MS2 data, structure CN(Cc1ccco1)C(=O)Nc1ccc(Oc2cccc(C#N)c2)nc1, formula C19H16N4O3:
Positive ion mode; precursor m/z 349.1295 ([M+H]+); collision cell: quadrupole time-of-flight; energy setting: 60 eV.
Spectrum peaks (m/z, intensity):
**Major** 91.029, 119.024
**Moderate** 76.018, 140.050, 238.062
**Minor** 81.034, 102.034, 108.032, 137.035, 155.061, 165.046, 168.068, 183.056, 210.067
Collision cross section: 191.9
